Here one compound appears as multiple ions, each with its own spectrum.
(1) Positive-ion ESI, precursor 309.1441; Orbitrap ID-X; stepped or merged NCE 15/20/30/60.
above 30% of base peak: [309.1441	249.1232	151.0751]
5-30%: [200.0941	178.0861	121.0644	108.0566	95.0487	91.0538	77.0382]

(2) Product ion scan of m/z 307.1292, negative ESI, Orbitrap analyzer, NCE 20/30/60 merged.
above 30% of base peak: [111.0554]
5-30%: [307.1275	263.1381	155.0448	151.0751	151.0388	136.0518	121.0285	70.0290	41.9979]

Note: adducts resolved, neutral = 308.1368 from 309.1441 as [M+H]+, 308.1365 from 307.1292 as [M-H]-.
FORMULA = C15H20N2O5
FRAGMENTS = from the [M+H]+ precursor, 249.1232 C13H17N2O3+; 151.0751 C9H11O2+; 121.0644 C8H9O+; 95.0487 C6H7O+; 91.0538 C7H7+
SMILES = C1CNC(=O)C(CC(=O)O)N1Cc1cc(OC)cc(OC)c1
